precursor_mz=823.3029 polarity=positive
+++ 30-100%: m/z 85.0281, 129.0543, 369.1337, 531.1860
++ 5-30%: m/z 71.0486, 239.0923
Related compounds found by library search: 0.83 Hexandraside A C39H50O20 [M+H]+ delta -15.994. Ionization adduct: [M+H]+. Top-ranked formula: C39H50O19. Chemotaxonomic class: Flavonoid glycosides. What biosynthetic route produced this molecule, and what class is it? Shikimates and Phenylpropanoids; Flavonoids. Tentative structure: OC1C(O)C(CO)OC(Oc2cc(O)c3c(=O)c(OC4OC(C)C(O)C(O)C4OC4OC(C)C(O)C(O)C4O)c(-c4ccc(OC)cc4)oc3c2CC=C(C)C)C1O. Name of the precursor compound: Epimedin C. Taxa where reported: Epimedium diphyllum, Epimedium brevicornu and others. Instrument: Orbitrap ID-X. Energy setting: 15% (normalized).
